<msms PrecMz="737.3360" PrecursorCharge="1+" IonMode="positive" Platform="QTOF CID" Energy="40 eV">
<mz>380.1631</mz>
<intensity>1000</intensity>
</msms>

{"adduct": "[2M+Na]+", "neutral_mass": "357.1729", "formula": "C24H23NO2", "fragments": "380.1631 C24H23NNaO2+"}
